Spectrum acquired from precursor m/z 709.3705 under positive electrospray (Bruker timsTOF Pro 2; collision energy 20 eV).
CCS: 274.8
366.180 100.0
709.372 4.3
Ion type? [2M+Na]+
Top-ranked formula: C19H25N3O3
Number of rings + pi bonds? 9
